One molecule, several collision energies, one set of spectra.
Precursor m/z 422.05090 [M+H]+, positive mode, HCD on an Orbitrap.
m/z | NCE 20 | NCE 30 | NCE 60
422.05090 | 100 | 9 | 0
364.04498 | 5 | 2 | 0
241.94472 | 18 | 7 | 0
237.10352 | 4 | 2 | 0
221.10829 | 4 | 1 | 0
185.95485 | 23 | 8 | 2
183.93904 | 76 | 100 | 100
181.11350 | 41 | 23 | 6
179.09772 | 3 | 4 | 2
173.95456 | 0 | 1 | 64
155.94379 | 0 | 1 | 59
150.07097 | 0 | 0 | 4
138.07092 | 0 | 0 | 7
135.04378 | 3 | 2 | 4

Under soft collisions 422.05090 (C18H18BrFN3O3+) leads; under hard collisions 183.93904 (C6H3BrNO+) leads.
Question: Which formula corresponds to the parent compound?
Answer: C18H17BrFN3O3
Question: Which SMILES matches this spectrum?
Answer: O=C(OCC(=O)N1CCN(c2ccc(F)cc2)CC1)c1cncc(Br)c1
Question: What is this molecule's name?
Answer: 2-[4-(4-fluorophenyl)piperazin-1-yl]-2-oxoethyl 5-bromopyridine-3-carboxylate
